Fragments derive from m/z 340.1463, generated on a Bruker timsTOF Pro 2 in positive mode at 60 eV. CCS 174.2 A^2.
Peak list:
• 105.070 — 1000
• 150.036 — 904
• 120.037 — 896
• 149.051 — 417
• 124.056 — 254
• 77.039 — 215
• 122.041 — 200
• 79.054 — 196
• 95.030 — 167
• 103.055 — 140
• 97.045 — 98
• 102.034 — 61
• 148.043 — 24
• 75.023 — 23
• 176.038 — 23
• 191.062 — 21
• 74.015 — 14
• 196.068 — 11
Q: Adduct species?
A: [M+H]+
Q: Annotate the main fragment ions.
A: 150.036 C8H5FNO+, 149.051 C8H6FN2+, 105.070 C8H9+
Q: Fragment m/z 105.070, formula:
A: C8H9+
Q: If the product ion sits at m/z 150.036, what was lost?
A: C11H14N2O
Q: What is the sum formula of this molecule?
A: C19H18FN3O2
Q: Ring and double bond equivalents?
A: 12
Q: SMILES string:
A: c1ccc(CC(=O)NC(c2noc(C)n2)c2ccccc2F)c(C)c1
